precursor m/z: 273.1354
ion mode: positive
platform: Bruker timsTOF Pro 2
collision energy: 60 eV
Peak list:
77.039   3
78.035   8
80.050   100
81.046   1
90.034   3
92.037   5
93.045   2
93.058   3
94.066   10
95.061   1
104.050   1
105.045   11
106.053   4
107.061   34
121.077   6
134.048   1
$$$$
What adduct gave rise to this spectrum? [M+H]+
Molecule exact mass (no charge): 272.1273
What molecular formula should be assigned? C14H16N4O2
2D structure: n1cccc(CO)c1NC(=O)C1CC1c1cnn(C)c1
